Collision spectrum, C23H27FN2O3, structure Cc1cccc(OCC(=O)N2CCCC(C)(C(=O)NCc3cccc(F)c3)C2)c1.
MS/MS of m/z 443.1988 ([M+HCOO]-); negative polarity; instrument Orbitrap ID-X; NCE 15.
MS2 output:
44.9975:608 107.0493:379 397.1916:999
